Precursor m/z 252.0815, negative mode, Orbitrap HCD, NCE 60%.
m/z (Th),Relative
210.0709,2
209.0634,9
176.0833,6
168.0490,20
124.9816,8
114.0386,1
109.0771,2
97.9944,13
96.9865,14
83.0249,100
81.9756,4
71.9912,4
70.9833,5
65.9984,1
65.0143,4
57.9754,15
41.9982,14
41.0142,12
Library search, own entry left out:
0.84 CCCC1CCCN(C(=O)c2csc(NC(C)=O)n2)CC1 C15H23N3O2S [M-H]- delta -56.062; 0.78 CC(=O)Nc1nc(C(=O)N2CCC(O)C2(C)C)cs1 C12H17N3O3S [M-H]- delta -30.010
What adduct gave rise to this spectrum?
[M-H]-
Give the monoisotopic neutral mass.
253.0885
What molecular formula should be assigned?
C11H15N3O2S
Molecular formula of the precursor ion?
C11H14N3O2S-
Fragment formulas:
124.9816 C4HN2OS-; 97.9944 C3H2N2S-; 96.9865 C3HN2S-; 81.9756 C3NS-; 41.9982 CNO-
Key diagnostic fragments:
41.9982 = cyanate
Total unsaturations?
6
Which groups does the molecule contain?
amide, piperidine, thiazole
Q: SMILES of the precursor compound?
CC(=O)Nc1nc(C(=O)N2CCCCC2)cs1
